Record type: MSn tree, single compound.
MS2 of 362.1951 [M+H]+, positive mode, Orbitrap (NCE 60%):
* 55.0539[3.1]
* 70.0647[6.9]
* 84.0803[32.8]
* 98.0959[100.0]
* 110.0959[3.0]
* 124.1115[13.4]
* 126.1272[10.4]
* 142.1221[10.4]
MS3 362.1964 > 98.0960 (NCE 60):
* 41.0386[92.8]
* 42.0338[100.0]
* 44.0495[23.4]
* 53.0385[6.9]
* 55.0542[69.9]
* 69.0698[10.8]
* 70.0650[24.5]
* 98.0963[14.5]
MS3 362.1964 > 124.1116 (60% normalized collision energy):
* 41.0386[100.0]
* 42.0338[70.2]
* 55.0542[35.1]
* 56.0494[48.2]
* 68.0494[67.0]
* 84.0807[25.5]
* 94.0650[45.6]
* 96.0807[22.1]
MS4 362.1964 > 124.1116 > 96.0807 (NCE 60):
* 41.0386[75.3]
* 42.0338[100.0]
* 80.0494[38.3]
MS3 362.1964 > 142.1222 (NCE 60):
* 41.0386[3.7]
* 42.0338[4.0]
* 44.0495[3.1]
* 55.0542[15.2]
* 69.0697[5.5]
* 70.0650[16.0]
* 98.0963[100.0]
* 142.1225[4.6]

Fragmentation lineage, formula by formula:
C20H28NO5+ -(C14H16O5)-> C6H12N+
C20H28NO5+ -(C12H14O5)-> C8H14N+ -(C2H4)-> C6H10N+
C20H28NO5+ -(C12H12O4)-> C8H16NO+
{"formula": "C20H27NO5", "smiles": "O(CC(O)CN1CCCCC1)c1cccc2oc(C(=O)OCC)c(C)c12"}
